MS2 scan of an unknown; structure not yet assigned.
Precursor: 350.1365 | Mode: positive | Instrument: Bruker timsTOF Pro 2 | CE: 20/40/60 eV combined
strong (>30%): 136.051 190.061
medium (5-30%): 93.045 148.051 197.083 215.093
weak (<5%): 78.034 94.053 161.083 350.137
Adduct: [M+H]+
Precursor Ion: C17H16N7O2+
Formula: C17H15N7O2
Rdbe: 14
Name: 3-{3-oxo-2H,3H-[1,2,4]triazolo[4,3-a]pyridin-2-yl}-N-[4-(2H-1,2,3-triazol-2-yl)phenyl]propanamide
Smiles: O=C(CCn1nc2ccccn2c1=O)Nc1ccc(-n2nccn2)cc1
